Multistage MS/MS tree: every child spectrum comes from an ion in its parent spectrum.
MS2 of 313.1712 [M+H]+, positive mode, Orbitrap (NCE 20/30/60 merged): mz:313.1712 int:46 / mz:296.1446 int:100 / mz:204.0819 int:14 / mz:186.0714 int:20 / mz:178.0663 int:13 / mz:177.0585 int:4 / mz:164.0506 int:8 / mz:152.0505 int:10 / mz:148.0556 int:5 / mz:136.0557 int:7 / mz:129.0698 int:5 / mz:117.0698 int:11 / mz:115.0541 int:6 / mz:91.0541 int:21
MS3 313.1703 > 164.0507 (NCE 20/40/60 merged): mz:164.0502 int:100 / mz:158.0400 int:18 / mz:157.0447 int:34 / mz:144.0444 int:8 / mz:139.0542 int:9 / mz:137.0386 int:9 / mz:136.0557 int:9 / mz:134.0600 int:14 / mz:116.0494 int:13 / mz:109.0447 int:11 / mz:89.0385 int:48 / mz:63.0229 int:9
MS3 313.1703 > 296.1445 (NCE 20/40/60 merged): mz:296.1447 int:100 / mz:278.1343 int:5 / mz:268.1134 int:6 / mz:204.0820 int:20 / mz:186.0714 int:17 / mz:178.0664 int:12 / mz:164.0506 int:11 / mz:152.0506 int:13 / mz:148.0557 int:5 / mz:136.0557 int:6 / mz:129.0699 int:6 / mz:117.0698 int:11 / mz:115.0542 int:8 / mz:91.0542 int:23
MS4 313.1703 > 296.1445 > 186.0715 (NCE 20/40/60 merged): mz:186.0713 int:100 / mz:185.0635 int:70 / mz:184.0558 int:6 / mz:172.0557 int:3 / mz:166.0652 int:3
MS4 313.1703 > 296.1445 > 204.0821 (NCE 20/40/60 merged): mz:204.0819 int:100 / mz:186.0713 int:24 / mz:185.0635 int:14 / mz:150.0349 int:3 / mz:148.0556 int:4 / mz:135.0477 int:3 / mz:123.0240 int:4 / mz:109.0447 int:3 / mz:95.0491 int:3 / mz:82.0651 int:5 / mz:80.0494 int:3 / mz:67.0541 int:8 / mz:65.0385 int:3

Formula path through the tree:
C19H22FN2O+ -(C10H15N)-> C9H7FNO+
C19H22FN2O+ -(H3N)-> C19H19FNO+ -(C7H10O)-> C12H9FN+
C19H22FN2O+ -(H3N)-> C19H19FNO+ -(C7H8)-> C12H11FNO+
Elemental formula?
C19H21FN2O
Connectivity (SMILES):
NC(=O)c1c(F)cccc1N1CCC(Cc2ccccc2)CC1
